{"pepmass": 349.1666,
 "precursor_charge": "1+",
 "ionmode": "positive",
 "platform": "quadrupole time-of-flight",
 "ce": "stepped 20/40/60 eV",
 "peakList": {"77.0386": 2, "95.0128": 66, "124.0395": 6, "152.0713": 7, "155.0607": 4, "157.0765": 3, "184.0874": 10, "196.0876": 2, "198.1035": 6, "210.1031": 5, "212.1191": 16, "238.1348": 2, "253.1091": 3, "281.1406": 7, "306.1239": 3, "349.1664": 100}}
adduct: [M+H]+
neutral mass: 348.1586
precursor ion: C20H21N4O2+
fragments: 212.1191 C13H14N3+; 184.0874 C11H10N3+; 95.0128 C5H3O2+
formula: C20H20N4O2
rdbe: 13
groups: amide, aniline nitrogen, benzene ring, furan
smiles: O=C(c1ccco1)N1CCCN(c2ccc(-c3ccccc3)nn2)CC1
name: 1-(furan-2-carbonyl)-4-(6-phenylpyridazin-3-yl)-1,4-diazepane
